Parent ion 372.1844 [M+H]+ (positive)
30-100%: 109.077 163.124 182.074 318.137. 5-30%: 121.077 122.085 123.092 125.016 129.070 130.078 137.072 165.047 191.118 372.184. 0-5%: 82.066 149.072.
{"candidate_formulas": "C18H27ClFN3O2 (-1.2 ppm), C21H26ClN3O (+1.8 ppm), C11H26FN7O4S (+5.4 ppm), C14H23ClFN9 (+6.0 ppm); 54 CHNOPSFCl formulas within 10 ppm", "formula": "C21H26ClN3O", "fragments": "182.074 C10H13ClN+; 163.124 C10H15N2+; 109.077 C6H9N2+", "rdbe": "10", "smiles": "Cc1nn(CC2CC2)c(C)c1CC(=O)NC1(c2ccc(Cl)cc2)CC1C", "instrument": "Bruker timsTOF Pro 2", "collision_energy": "40 eV", "ccs": "194.8"}
